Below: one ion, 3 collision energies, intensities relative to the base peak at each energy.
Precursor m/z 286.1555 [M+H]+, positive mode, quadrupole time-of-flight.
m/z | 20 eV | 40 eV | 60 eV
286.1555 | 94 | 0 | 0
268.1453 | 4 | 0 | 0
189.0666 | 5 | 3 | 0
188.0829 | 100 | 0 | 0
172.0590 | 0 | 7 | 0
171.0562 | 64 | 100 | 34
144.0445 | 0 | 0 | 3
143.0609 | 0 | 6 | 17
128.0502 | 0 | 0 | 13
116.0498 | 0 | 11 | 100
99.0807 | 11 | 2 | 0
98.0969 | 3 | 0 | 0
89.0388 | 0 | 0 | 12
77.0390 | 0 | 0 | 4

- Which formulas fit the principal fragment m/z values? 188.0829 C10H10N3O+; 171.0562 C10H7N2O+; 143.0609 C9H7N2+; 128.0502 C9H6N+; 99.0807 C6H11O+
- Formula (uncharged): C16H19N3O2
- 2D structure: CC1(CNC(=O)c2c[nH]c(-c3ccccc3)n2)CCCO1
